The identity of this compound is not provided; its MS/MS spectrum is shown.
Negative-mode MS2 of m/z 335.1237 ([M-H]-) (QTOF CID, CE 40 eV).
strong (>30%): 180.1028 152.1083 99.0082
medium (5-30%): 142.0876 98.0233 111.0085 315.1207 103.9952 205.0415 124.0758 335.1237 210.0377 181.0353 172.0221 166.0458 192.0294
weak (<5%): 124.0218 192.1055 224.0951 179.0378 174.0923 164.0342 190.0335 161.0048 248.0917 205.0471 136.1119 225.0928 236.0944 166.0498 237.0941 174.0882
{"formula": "C14H19F3N2O4", "smiles": "C1CC(NC(=O)C2CC(=O)N(CC(F)(F)F)C2)CCC1C(=O)O", "name": "4-[5-oxo-1-(2,2,2-trifluoroethyl)pyrrolidine-3-amido]cyclohexane-1-carboxylic acid"}
